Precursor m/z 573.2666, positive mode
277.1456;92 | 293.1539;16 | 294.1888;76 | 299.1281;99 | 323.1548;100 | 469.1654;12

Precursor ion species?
[2M+Na]+
Formula:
C13H17N5O2
Ion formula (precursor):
C26H34N10NaO4+
MS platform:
Bruker timsTOF Pro 2
Energy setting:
20 eV
